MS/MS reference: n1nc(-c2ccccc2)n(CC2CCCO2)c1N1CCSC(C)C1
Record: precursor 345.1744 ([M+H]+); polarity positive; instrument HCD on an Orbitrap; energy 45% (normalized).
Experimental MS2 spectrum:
short (<5%): [57.0333 [C3H5O+], 145.0677, 345.1730 [C18H25N4OS+]]
medium (5-30%): [55.0540 [C4H7+], 61.0103 [C2H5S+], 84.0804 [C5H10N+], 137.0706 [C7H9N2O+], 173.0820 [C9H9N4+], 201.1131 [C11H13N4+], 219.0700 [C10H11N4S+], 261.1166 [C13H17N4S+]]
tall (>30%): [43.0177 [C2H3O+], 57.0696 [C4H9+], 67.0539 [C5H7+], 85.0644 [C5H9O+]]
